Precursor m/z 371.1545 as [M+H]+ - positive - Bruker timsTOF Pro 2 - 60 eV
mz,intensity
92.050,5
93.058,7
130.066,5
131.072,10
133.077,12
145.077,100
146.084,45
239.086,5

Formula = C19H22N4O2S
Smiles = CCNS(=O)(=O)c1ccc2c(c1)N(Cc1cnc3cc(C)ccn13)CC2
Name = N-ethyl-1-({7-methylimidazo[1,2-a]pyridin-3-yl}methyl)-2,3-dihydro-1H-indole-6-sulfonamide
